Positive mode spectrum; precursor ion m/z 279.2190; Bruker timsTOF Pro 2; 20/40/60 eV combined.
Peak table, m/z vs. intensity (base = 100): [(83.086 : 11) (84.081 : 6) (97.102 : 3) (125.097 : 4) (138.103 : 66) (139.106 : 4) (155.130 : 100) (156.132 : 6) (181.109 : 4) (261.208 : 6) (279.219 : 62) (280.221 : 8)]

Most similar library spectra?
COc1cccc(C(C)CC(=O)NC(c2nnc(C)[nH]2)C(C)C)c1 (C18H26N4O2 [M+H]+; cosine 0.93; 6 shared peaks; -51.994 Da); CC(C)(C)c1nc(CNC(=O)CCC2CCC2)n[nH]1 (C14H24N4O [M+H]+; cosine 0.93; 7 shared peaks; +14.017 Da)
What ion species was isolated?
[M+H]+
What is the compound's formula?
C15H26N4O
What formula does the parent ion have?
C15H27N4O+
Assigned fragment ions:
155.130 C7H15N4+; 138.103 C7H12N3+; 83.086 C6H11+
Which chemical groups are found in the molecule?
amide
Annotated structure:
CC(C)(C)c1nc(CNC(=O)CC(C)(C)C2CC2)n[nH]1
